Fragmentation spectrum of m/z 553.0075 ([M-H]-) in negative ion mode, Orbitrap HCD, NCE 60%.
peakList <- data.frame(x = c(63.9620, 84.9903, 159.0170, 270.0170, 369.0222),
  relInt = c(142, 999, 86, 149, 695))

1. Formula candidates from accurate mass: C14H13ClF6N8O3S2 (+0.5 ppm), C21H13ClF6N2O5S (+1.8 ppm), C17H20ClF4N2O6PS2 (+4.1 ppm); 418 CHNOPSFCl formulas within 5 ppm
2. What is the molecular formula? C21H13ClF6N2O5S
3. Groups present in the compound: carboxylic acid; sulfonamide; benzene ring; pyridine; trifluoromethyl; aryl chloride
4. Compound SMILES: O=C(O)c1ccc(S(=O)(=O)N(Cc2ccc(OC(F)(F)F)cc2)c2ncc(C(F)(F)F)cc2Cl)cc1
